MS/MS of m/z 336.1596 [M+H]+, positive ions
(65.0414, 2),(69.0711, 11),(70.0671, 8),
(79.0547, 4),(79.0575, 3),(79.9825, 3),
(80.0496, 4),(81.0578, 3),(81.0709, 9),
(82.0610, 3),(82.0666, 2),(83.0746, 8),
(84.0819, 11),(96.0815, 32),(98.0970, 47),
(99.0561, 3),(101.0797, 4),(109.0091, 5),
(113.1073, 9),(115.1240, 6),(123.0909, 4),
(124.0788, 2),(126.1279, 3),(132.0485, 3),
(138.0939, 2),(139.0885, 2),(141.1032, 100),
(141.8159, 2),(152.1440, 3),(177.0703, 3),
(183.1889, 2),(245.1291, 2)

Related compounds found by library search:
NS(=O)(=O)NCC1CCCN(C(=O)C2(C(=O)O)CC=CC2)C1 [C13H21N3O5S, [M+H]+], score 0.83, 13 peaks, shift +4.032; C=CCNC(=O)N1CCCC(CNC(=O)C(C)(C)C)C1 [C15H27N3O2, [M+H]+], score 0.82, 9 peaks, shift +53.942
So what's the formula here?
C13H25N3O5S
Which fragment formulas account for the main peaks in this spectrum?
141.1032 C7H13N2O+; 98.0970 C6H12N+; 96.0815 C6H10N+
SMILES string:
CCC(CC)(C(=O)O)C(=O)N1CCCC(CNS(N)(=O)=O)C1
Identify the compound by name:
2-ethyl-2-{3-[(sulfamoylamino)methyl]piperidine-1-carbonyl}butanoic acid
Instrument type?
Bruker timsTOF Pro 2
Collision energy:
60 eV
CCS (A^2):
171.8
